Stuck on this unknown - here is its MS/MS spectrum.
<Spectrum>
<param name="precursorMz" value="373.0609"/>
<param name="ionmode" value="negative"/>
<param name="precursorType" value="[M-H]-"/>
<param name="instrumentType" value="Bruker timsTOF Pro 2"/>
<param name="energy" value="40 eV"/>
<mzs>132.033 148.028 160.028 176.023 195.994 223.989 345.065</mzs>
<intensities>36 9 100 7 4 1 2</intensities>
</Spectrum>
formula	C16H14N4O5S
smiles	CNC(=O)c1ccc(NS(=O)(=O)c2ccc3[nH]c(=O)c(=O)[nH]c3c2)cc1
name	4-(2,3-dioxo-1,2,3,4-tetrahydroquinoxaline-6-sulfonamido)-N-methylbenzamide
